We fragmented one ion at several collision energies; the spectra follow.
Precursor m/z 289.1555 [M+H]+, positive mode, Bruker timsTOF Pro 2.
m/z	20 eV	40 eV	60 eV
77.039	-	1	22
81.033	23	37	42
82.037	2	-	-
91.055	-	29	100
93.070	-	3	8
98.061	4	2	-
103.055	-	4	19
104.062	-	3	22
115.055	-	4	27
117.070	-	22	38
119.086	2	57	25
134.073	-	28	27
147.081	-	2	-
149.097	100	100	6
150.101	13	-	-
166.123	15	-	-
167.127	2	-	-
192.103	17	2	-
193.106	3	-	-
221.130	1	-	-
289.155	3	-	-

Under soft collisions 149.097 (C10H13O+) leads; under hard collisions 91.055 (C7H7+) leads.
Top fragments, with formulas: 192.103 C11H14NO2+, 166.123 C10H16NO+, 149.097 C10H13O+, 134.073 C9H10O+, 119.086 C9H11+, 117.070 C9H9+, 115.055 C9H7+, 104.062 C8H8+. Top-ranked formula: C16H20N2O3. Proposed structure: COc1ccc(C)cc1CCNC(=O)NCc1ccco1.
